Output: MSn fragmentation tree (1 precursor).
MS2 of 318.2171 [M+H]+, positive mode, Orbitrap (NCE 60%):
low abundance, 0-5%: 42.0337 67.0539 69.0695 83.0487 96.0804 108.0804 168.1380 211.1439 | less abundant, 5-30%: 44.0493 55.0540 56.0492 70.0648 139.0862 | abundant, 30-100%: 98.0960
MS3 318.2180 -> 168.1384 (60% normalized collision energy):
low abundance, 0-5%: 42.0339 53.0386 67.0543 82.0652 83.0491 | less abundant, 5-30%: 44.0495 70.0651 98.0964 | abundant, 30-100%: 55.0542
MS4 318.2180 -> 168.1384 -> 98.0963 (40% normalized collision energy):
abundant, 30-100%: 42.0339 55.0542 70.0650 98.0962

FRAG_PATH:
C18H28N3O2+ -(C8H10N2O)-> C10H18NO+ -(C4H6O)-> C6H12N+
formula: C18H27N3O2
smiles: Cc1cccc(NC(=O)NC2CCN(CC3CCOC3)CC2)c1
